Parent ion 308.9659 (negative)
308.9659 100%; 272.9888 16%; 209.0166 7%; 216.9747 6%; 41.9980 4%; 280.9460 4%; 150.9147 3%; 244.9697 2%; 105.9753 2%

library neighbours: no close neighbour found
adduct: [M-H]-
formula: C13H8Cl2N2OS
diagnostic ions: 41.9980 = cyanate
smiles: O=C1CN=C(c2ccccc2Cl)c2cc(Cl)sc2N1
instrument: Orbitrap ID-X
collision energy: stepped or merged NCE 20/30/60
